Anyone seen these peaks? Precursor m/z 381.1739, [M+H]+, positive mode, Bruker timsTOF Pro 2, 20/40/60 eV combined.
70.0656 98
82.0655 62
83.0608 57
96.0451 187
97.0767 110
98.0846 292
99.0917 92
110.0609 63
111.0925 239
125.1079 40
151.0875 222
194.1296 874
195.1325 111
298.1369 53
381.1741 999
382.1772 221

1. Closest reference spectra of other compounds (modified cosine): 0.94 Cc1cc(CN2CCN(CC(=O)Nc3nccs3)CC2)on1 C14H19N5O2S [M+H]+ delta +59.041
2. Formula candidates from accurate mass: C19H26FN2O3P (+0.3 ppm), C18H22F2N4O3 (+1.6 ppm), C15H27Cl2FN6 (+2.1 ppm), C11H27F3N6OS2 (+6.9 ppm), C17H24N4O6 (-7.8 ppm); 87 CHNOPSFCl formulas within 10 ppm
3. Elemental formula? C18H22F2N4O3
4. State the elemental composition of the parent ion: C18H23F2N4O3+
5. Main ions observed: 298.1369 C14H18F2N3O2+; 125.1079 C7H13N2+; 111.0925 C6H11N2+; 98.0846 C5H10N2+; 97.0767 C5H9N2+; 83.0608 C4H7N2+; 82.0655 C5H8N+; 70.0656 C4H8N+
6. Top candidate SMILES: O=C(CN1CCN(Cc2cc(C)no2)CC1)Nc1ccccc1OC(F)F
